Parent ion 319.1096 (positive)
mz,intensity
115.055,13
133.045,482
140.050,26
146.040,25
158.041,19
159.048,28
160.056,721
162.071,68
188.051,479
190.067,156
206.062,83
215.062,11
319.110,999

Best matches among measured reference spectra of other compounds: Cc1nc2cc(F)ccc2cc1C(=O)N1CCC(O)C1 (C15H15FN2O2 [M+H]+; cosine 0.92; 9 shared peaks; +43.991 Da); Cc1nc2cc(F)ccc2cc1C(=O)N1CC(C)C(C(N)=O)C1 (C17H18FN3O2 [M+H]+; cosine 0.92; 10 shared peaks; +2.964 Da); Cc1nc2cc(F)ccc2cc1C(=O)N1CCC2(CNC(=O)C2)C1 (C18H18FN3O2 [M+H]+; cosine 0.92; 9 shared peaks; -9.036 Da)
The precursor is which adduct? [M+H]+
MONOISOTOPIC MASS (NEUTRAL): 318.1016
Formula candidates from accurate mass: C16H21ClF2S (+0.8 ppm), C16H15FN2O4 (+2.3 ppm), C14H20FO5P (-2.9 ppm); 68 CHNOPSFCl formulas within 10 ppm
So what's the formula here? C16H15FN2O4
Please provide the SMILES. Cc1nc2cc(F)ccc2cc1C(=O)N1CCOCC1C(=O)O
Instrument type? Bruker timsTOF Pro 2
Collision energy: stepped 20/40/60 eV
CCS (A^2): 171.9
